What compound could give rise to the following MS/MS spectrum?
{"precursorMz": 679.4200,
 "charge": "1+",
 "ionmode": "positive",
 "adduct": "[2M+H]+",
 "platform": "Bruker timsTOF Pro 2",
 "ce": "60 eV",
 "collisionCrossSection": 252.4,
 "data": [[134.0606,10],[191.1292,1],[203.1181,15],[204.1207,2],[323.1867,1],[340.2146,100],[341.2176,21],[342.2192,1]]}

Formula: C19H25N5O
Best-matching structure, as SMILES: CC1c2nnc(C3CCCC3)n2CCN1Cc1ccc(C(N)=O)cc1
